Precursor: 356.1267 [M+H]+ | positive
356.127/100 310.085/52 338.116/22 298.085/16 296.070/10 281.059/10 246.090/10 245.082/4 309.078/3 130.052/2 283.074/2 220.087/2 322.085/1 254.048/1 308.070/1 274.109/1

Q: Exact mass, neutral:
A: 355.1200
Q: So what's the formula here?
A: C18H18ClN5O
Q: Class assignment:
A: Benzene and substituted derivatives / Aniline and substituted anilines
Q: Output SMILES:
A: OCCCNc1cc(-c2ccnc(Nc3cccc(Cl)c3)n2)ccn1
Q: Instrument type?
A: Orbitrap ID-X
Q: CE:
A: merged NCE 20/45/60
